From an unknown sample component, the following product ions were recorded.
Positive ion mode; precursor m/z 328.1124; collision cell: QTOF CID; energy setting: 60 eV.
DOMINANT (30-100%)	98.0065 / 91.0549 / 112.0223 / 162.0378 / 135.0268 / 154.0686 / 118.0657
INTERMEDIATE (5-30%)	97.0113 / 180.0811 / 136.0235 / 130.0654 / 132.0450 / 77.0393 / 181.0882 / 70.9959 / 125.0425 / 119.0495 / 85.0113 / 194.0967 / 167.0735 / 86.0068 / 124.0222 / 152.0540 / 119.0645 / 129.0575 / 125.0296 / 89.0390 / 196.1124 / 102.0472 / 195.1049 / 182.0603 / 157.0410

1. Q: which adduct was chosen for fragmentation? [M+H]+
2. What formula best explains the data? C17H17N3O2S
3. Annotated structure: O=C1NCc2ccc(NC(=O)c3scnc3C3CCCC3)cc21
